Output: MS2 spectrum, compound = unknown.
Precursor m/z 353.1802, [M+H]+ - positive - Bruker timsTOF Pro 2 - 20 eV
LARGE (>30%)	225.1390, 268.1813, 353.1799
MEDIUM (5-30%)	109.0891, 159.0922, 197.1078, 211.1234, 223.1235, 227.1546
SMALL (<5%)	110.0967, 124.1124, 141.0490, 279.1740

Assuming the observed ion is [M+H]+, M is 353.1802 - 1.0073 = 352.1729 Da.
For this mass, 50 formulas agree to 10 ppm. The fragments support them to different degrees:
C17H25FN4OS -1.1 ppm, 94%
C20H24N4S +2.1 ppm, 100%
C10H22F2N10S +3.3 ppm, 95%
C12H28N6O2S2 +4.0 ppm, 95%
C8H24F3N8O2P +4.9 ppm, 93%
Fragments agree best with C20H24N4S, which has 11 rings plus double bonds and a +2.1 ppm error.
Assigned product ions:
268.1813 C17H22N3+, loss of C3H3NS
227.1546 C15H19N2+, loss of C5H6N2S
225.1390 C15H17N2+, loss of C5H8N2S
223.1235 C15H15N2+, loss of C5H10N2S
211.1234 C14H15N2+, loss of C6H10N2S
197.1078 C13H13N2+, loss of C7H12N2S
159.0922 C10H11N2+, loss of C10H14N2S
Fragment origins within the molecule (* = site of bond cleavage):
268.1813 *CN(C)C1CC12CCN(Cc1cccc(C#N)c1)CC2
227.1546 *C1CC12CCN(Cc1cccc(C#N)c1)CC2
225.1390 *C1CC12CCN(Cc1cccc(C#N)c1)CC2
223.1235 *C1CC12CCN(Cc1cccc(C#N)c1)CC2
Everything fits CN(Cc1nccs1)C1CC12CCN(Cc1cccc(C#N)c1)CC2, a C20H24N4S molecule.
